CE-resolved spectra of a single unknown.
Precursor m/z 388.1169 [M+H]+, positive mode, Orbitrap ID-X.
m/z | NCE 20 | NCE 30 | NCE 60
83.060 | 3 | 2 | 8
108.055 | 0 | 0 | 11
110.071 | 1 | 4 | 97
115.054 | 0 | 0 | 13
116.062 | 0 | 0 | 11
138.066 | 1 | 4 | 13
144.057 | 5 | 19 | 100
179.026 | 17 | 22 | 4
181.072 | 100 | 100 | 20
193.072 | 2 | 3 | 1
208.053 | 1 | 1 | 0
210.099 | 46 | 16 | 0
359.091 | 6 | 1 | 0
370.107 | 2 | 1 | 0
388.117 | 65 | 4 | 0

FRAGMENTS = 210.099 C8H12N5O2+, 181.072 C7H9N4O2+, 179.026 C10H8ClO+, 138.066 C6H8N3O+, 116.062 C9H8+, 115.054 C9H7+, 110.071 C5H8N3+, 108.055 C5H6N3+
FORMULA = C18H18ClN5O3
SMILES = c1cc(Cl)ccc1C1CC1C(=O)NCC1(c2nccn2C)NC(=O)NC1=O
